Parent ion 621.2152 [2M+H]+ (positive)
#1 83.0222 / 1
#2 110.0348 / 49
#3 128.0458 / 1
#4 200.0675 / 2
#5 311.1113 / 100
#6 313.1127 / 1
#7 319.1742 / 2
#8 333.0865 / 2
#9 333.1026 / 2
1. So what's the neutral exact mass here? 310.1041
2. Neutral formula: C14H13F3N4O
3. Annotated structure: c1ccc(C(F)(F)F)c2c1N(C(=O)c1ncn(C)n1)CCC2
4. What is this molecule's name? 1-(1-methyl-1H-1,2,4-triazole-3-carbonyl)-5-(trifluoromethyl)-1,2,3,4-tetrahydroquinoline
5. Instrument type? Bruker timsTOF Pro 2
6. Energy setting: stepped 20/40/60 eV
7. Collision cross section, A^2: 245.6
